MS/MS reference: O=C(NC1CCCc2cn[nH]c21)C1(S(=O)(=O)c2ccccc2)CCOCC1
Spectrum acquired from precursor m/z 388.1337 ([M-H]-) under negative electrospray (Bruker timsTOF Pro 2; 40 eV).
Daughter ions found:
{"mzs": [77.0394, 92.0508, 119.0612, 141.0014, 149.0275, 204.1034, 225.0594],
 "intensities": [2, 6, 6, 100, 15, 40, 18]}
CCS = 182.0
